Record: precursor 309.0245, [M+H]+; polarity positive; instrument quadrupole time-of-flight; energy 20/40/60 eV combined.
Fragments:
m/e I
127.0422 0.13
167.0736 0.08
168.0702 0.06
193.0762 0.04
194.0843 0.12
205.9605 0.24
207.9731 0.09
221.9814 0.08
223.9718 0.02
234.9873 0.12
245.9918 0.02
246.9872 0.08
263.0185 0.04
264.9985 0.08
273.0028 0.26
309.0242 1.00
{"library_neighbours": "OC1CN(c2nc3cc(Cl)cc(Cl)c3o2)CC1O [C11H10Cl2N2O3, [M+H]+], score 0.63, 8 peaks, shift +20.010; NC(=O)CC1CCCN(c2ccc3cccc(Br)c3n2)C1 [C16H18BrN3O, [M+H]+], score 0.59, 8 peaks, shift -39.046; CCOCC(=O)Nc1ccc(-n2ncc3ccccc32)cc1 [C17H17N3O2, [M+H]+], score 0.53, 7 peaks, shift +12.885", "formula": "C13H13BrN2O2", "neutral_losses": "H4O2 (two waters) to 273.0028", "smiles": "OC1CN(c2ccc3cc(Br)ccc3n2)CC1O"}
